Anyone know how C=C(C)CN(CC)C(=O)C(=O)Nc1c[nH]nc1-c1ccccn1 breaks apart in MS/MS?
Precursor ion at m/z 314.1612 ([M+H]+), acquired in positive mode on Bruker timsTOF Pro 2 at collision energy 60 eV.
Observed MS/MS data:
77.0391(2)
78.0346(29)
89.0393(4)
90.0472(2)
104.0500(64)
105.0467(24)
116.0501(5)
117.0579(38)
130.0531(3)
131.0609(100)
132.0593(14)
158.0481(4)
160.0520(2)
187.0619(39)
Ion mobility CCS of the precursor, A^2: 173.6
